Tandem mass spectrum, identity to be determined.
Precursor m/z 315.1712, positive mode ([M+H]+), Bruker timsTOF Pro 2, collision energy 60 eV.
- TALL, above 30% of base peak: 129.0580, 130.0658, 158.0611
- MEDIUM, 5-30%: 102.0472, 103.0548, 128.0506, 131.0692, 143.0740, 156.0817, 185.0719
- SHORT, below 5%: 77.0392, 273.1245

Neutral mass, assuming [M+H]+: 315.1712 - 1.0073 = 314.1639 Da.
With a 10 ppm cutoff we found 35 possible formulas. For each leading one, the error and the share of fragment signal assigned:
C18H22N2O3 +2.8 ppm, 98%
C16H24F2N2S +3.5 ppm, 74%
C16H19FN6 -5.1 ppm, 81%
C12H23N6O2P +6.1 ppm, 81%
C11H19FN8O2 +7.7 ppm, 74%
Second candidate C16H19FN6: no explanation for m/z 158.0611. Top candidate C18H22N2O3: C10H8NO+.
Result: C18H22N2O3 explains the most MS/MS signal at +2.8 ppm, RDBE 9.
With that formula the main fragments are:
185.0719 C11H9N2O+, loss of C7H14O2
158.0611 C10H8NO+, loss of C8H15NO2
130.0658 C9H8N+, loss of C9H15NO3
129.0580 C9H7N+, loss of C9H16NO3
128.0506 C9H6N+, loss of C9H17NO3
Which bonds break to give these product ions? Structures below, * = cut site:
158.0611 *C(=O)c1ccc2ncccc2c1
130.0658 *c1ccc2ncccc2c1
129.0580 *c1ccc2ncccc2c1
128.0506 *c1ccc2ncccc2c1
Output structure CC(C)OCC1CN(C(=O)c2ccc3ncccc3c2)CCO1, formula C18H22N2O3.
